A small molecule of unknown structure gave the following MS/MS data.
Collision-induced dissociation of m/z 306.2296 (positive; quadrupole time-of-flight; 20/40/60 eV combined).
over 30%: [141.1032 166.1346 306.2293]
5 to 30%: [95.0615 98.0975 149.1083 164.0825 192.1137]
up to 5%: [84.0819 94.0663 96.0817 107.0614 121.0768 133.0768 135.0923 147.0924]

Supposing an [M+H]+ ion, M works out to 306.2296 - 1.0073 = 305.2223 Da.
Mass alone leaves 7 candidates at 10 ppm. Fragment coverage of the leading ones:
C13H28FN5O2 -1.2 ppm, 66%
C16H27N5O +2.5 ppm, 100%
C14H32N3O2P -2.9 ppm, 58%
C13H31N5OS -8.5 ppm, 58%
Best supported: C16H27N5O, mass error +2.5 ppm, RDBE 6.
Fragments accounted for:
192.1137 C10H14N3O+, loss of C6H14N2
166.1346 C9H16N3+, loss of C7H12N2O
164.0825 C8H10N3O+, loss of C8H18N2
149.1083 C9H13N2+, loss of C7H15N3O
141.1032 C7H13N2O+, loss of C9H15N3
98.0975 C6H12N+, loss of C10H16N4O
95.0615 C5H7N2+, loss of C11H21N3O
Pieces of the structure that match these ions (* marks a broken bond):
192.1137 *C(=O)N1CCC(c2c[nH]nc2C)CC1
166.1346 *N1CCC(c2c[nH]nc2C)CC1
149.1083 *CCC(CC*)c1c[nH]nc1C
141.1032 *C(=O)NC1CCN(C)CC1
Note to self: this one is Cc1n[nH]cc1C1CCN(C(=O)NC2CCN(C)CC2)CC1, C16H27N5O.
